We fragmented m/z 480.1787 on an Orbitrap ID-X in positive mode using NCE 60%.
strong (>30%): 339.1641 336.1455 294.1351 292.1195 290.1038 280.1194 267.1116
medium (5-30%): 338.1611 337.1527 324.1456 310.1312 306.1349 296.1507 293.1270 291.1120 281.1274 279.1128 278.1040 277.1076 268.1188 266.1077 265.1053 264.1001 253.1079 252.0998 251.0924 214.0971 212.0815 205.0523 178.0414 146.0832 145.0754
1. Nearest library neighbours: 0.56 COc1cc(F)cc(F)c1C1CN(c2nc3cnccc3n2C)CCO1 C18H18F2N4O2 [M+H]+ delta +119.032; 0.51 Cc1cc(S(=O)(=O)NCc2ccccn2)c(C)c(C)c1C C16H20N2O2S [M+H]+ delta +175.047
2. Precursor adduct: [M+H]+
3. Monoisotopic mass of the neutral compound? 479.1724
4. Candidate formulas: C19H26F4N5O3P (+1.0 ppm), C20H31F2N3O4S2 (-2.0 ppm), C25H26ClN5O3 (-2.1 ppm); 130 CHNOPSFCl formulas within 5 ppm
5. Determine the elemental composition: C25H26ClN5O3
6. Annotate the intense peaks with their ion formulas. 336.1455 C18H18N5O2+; 294.1351 C16H16N5O+; 280.1194 C15H14N5O+
7. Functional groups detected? alcohol, aniline nitrogen, benzene ring, pyridine, morpholine, imidazole, aryl chloride
8. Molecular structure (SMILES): Cc1cc(N2CCOCC2)cc2[nH]c(-c3c(NCC(O)c4cccc(Cl)c4)cc[nH]c3=O)nc12
